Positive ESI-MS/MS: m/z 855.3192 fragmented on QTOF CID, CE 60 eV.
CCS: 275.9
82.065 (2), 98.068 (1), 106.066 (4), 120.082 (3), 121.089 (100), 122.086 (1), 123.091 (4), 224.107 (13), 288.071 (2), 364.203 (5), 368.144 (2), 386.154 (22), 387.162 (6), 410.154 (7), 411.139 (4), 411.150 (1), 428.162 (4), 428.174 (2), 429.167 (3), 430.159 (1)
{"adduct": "[2M+H]+", "formula": "C22H25N3O4S", "smiles": "Cc1ccc(NS(=O)(=O)c2ccc(C(=O)N3C4CCC3CC(=O)NC4)cc2)cc1C"}
